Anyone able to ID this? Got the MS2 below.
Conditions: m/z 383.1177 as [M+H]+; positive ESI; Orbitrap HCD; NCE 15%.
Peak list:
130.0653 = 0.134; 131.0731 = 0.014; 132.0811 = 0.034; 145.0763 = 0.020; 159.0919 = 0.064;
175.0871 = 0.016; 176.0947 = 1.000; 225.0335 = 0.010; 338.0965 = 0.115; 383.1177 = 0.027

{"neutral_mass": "382.1100", "precursor_ion": "C19H19N4O3S+", "fragments": "338.0965 C18H16N3O2S+; 176.0947 C10H12N2O+; 159.0919 C10H11N2+; 132.0811 C9H10N+; 130.0653 C9H8N+", "neutral_losses": "CH3NO (formamide (or NH3 + CO)) to 338.0965", "formula": "C19H18N4O3S", "rdbe": "13", "groups": "amide; aniline nitrogen; sulfonamide; benzene ring; pyrazole", "smiles": "NC(=O)C1CCN(S(=O)(=O)c2cnn(-c3ccccc3)c2)c2ccccc21"}
